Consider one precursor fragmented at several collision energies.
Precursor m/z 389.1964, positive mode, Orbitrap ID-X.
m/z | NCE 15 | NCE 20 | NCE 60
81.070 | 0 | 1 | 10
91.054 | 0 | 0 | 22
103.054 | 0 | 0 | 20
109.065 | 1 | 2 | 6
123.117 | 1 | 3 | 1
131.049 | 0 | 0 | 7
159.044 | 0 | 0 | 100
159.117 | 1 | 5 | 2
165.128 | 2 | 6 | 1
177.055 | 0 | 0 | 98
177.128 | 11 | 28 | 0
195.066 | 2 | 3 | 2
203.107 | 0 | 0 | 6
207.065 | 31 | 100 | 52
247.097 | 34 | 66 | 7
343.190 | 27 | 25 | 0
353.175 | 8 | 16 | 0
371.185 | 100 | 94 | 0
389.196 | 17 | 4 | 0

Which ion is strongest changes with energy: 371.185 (C22H27O5+) at the low end, 159.044 (C10H7O2+) at the high end.
Precursor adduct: [M+H]+. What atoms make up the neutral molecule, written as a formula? C22H28O6. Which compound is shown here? Mycophenolic acid IV. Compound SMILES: COc1c(C)c2c(c(O)c1CC=C(C)CCC=C(C)CCC(=O)O)C(=O)OC2.
